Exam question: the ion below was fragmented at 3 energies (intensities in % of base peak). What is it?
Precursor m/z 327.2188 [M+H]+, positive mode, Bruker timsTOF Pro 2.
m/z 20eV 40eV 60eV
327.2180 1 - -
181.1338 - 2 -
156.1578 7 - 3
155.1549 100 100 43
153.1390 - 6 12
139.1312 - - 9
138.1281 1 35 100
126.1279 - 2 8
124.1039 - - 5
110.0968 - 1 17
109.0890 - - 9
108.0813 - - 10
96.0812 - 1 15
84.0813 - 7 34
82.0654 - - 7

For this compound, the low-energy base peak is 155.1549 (C9H19N2+) and the high-energy base peak is 138.1281 (C9H16N+).
FORMULA: C19H26N4O
SMILES: CCC1CN2CCCC2CN1C(=O)NCCc1cccc(C#N)c1
